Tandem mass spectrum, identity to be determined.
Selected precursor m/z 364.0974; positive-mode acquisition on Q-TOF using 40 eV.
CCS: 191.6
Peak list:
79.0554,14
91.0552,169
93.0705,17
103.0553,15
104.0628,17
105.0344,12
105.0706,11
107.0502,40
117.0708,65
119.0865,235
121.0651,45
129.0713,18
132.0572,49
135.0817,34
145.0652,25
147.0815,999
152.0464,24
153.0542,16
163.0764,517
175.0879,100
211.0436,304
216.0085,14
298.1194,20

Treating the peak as [M+H]+ leaves a neutral of 364.0974 - 1.0073 = 363.0901 Da.
106 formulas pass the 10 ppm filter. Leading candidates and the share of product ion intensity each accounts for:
C13H18FN3O6S +0.2 ppm, 100%
C17H19ClN3O2P -0.6 ppm, 100%
C16H15ClFN5O2 +0.8 ppm, 100%
C16H17N3O5S +3.4 ppm, 99%
C19H14ClN5O +4.0 ppm, 100%
Equal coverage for C16H17N3O5S and C19H14ClN5O in the MS/MS; the formula we report is C16H17N3O5S (+3.4 ppm, RDBE 10).
What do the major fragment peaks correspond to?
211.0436 C10H11O3S+, loss of C6H7N3O2
147.0815 C10H11O+, loss of C6H7N3O4S
135.0817 C9H11O+, loss of C7H7N3O4S
119.0865 C9H11+, loss of C7H7N3O5S
117.0708 C9H9+, loss of C7H9N3O5S
107.0502 C7H7O+, loss of C9H11N3O4S
91.0552 C7H7+, loss of C9H11N3O5S; benzyl/tropylium
The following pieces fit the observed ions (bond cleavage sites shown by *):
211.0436 *S(=O)(=O)c1ccc2c(c1)CC(C)(C)O2
147.0815 *c1ccc2c(c1)CC(C)(C)O2
Structure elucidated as CC1(C)Cc2cc(S(=O)(=O)NCc3ncc(C(=O)O)cn3)ccc2O1; its formula is C16H17N3O5S.
